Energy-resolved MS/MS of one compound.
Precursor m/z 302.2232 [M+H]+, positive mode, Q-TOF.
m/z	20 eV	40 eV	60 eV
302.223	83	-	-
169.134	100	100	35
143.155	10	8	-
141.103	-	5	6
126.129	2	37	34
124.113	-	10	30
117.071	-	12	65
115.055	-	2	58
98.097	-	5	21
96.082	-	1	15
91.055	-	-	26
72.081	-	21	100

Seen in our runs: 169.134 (C9H17N2O+) tops the low-energy scan, 72.081 (C4H10N+) tops the high-energy scan.
{"fragments": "169.134 C9H17N2O+, 143.155 C8H19N2+, 126.129 C8H16N+, 124.113 C8H14N+, 117.071 C9H9+, 115.055 C9H7+, 98.097 C6H12N+, 96.082 C6H10N+", "formula": "C18H27N3O", "name": "3-(2,3-dihydro-1H-inden-2-yl)-1-[(1-ethylpiperidin-3-yl)methyl]urea", "smiles": "CCN1CCCC(CNC(=O)NC2Cc3ccccc3C2)C1"}
